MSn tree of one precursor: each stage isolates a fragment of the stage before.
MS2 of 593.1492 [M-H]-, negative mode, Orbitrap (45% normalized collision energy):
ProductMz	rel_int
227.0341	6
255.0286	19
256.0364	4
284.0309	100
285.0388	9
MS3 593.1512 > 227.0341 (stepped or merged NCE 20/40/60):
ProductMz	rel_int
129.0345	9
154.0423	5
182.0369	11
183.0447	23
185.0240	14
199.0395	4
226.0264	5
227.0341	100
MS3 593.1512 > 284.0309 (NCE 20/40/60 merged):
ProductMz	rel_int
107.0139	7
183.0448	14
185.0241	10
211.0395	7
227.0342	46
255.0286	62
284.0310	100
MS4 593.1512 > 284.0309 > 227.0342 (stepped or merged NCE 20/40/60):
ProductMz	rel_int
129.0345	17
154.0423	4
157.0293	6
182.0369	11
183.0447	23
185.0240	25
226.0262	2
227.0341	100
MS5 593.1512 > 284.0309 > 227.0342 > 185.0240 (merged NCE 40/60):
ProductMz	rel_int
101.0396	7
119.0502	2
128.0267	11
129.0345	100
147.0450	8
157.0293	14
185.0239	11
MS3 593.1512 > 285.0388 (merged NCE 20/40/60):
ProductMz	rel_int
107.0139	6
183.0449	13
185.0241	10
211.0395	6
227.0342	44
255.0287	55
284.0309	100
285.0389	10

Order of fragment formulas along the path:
C27H29O15- -(C12H21O9)-> C15H8O6-
C27H29O15- -(C12H20O9)-> C15H9O6-
Q: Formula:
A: C27H30O15
Q: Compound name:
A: kaempferol-7-O-hexosyl(1-2)deoxyhexoside
Q: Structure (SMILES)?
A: CC1OC(OC2C(Oc3cc(O)c4c(=O)c(O)c(-c5ccc(O)cc5)oc4c3)OC(CO)C(O)C2O)C(O)C(O)C1O
